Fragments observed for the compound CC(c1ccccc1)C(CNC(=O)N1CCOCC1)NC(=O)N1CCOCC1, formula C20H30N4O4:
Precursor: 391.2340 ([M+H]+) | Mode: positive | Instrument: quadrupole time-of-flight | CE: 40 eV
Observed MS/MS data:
# HIGH [>30%]
114.055
# MID [5-30%]
70.029,88.076
